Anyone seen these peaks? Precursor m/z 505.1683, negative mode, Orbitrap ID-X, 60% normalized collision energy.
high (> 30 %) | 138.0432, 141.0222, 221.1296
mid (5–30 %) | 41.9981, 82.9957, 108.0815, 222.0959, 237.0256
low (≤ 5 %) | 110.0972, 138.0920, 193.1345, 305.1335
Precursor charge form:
[M+HCOO]-
Mass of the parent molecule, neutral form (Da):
460.1700
What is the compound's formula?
C23H29ClN4O2S
Which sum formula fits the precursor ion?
C24H30ClN4O4S-
Structurally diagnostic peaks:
41.9981 = cyanate
Identify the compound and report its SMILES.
Cc1ncc(Cl)cc1NCc1ccc(C(=O)NC(CC2CCCC2)C(=O)NC2CC2)s1
